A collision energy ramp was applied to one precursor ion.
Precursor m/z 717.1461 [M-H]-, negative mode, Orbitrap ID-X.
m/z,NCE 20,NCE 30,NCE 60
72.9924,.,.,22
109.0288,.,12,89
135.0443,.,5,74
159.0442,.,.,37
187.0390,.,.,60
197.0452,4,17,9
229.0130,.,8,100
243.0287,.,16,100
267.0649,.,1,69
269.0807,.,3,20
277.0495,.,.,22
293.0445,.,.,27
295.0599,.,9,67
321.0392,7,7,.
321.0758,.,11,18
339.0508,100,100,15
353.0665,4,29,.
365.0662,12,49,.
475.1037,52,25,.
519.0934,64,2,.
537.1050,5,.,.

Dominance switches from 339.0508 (C18H11O7-) to 229.0130 (C12H5O5-) across the collision energy range.
Q: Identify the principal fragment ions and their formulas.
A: 519.0934 C27H19O11-, 475.1037 C26H19O9-, 365.0662 C20H13O7-, 353.0665 C19H13O7-, 339.0508 C18H11O7-, 295.0599 C17H11O5-, 293.0445 C17H9O5-, 277.0495 C17H9O4-
Q: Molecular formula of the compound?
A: C36H30O16
Q: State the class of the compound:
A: Lignans, neolignans and related compounds > Aryltetralin lignans
Q: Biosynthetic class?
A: Shikimates and Phenylpropanoids; Lignans; Neolignans
Q: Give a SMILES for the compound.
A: O=C(OC(Cc1ccc(O)c(O)c1)C(=O)O)C1=Cc2cc(O)c(O)cc2C(c2ccc(O)c(O)c2)C1C(=O)OC(Cc1ccc(O)c(O)c1)C(=O)O
Q: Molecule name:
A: Rabdosiin
